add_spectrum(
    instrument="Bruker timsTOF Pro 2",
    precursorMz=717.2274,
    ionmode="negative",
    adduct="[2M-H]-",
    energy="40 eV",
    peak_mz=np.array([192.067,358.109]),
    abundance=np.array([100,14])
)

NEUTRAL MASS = 359.1169
FORMULA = C19H18FNO5
FRAGMENTS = 192.067 C10H10NO3-
SMILES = O=C(NCC(C(=O)O)c1ccc(F)cc1)c1cccc2c1OCCCO2
